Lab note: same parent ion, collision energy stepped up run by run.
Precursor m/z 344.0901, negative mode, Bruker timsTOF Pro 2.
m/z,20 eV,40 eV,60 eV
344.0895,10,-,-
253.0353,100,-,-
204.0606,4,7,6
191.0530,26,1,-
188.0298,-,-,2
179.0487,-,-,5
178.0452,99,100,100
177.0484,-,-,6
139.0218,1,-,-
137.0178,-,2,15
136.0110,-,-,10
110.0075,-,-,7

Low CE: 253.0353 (C10H11N3OS2-) most intense. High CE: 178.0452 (C8H8N3S-) most intense.
Question: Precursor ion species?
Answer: [M-H]-
Question: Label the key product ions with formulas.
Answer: 253.0353 C10H11N3OS2-; 178.0452 C8H8N3S-
Question: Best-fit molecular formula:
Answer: C17H19N3OS2
Question: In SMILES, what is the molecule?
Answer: Cc1nc(NCCS(=O)Cc2ccccc2)c2c(C)csc2n1
Question: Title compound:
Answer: 2,5-dimethyl-N-(2-phenylmethanesulfinylethyl)thieno[2,3-d]pyrimidin-4-amine
